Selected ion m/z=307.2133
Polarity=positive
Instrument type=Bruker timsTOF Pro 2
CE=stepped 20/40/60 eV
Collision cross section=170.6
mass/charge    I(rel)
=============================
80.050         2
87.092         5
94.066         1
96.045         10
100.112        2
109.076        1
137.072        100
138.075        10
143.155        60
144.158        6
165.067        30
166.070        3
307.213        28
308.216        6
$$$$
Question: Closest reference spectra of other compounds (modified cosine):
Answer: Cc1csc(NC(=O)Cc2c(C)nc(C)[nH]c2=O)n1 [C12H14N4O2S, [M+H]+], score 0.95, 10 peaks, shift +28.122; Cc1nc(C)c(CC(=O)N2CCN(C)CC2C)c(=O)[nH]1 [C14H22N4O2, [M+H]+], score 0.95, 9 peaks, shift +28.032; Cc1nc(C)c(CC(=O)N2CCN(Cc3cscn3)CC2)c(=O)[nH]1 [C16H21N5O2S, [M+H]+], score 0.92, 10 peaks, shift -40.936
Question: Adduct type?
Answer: [M+H]+
Question: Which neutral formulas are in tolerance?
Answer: C16H26N4O2 (+1.5 ppm), C9H23FN10O (+6.5 ppm), C13H30N4O2S (-9.5 ppm); 11 CHNOPSFCl formulas within 10 ppm
Question: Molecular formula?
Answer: C16H26N4O2
Question: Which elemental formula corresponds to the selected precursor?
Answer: C16H27N4O2+
Question: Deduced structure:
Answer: Cc1nc(C)c(CC(=O)N2CCN(CC(C)C)CC2)c(=O)[nH]1
